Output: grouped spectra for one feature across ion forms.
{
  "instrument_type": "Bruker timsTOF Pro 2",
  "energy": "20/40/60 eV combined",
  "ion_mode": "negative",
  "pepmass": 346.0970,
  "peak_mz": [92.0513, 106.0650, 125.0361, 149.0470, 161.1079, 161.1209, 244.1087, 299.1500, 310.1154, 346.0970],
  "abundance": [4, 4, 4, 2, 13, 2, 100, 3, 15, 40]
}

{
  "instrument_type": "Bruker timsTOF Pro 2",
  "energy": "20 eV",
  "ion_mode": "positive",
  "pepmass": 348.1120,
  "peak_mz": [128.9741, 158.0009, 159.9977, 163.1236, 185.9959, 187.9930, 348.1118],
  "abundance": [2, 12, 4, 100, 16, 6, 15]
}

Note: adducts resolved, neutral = 347.1043 from 346.0970 as [M-H]-, 347.1047 from 348.1120 as [M+H]+.
{"formula": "C17H18ClN3O3", "fragments": "from the [M+H]+ precursor, 185.9959 C7H5ClNO3+, 163.1236 C10H15N2+, 158.0009 C6H5ClNO2+", "name": "5-chloro-N-[2-oxo-2-(4-phenylpiperazin-1-yl)ethyl]furan-2-carboxamide", "smiles": "O=C(NCC(=O)N1CCN(c2ccccc2)CC1)c1ccc(Cl)o1"}
